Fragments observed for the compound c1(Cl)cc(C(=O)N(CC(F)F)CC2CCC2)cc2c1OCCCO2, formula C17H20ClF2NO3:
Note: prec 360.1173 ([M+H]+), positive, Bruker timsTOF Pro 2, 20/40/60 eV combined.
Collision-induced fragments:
88.019:28 129.011:12 157.006:18 185.037:21 211.016:21 292.055:52 360.118:100
Ion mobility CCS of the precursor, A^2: 181.9
